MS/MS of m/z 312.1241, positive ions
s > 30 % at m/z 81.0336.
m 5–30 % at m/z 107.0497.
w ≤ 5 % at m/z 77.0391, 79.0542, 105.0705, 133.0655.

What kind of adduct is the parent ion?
[M+H]+
Which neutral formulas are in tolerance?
C18H17NO4 (+3.4 ppm), C9H22N5O3PS (-4.1 ppm), C9H16F3N7S (+9.1 ppm); 40 CHNOPSFCl formulas within 10 ppm
Top-ranked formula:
C18H17NO4
What's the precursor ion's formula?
C18H18NO4+
Canonical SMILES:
O=C(COc1ccccc1)N(Cc1ccco1)Cc1ccco1
Q: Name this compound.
N,N-bis[(furan-2-yl)methyl]-2-phenoxyacetamide
MS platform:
Bruker timsTOF Pro 2
Energy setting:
40 eV
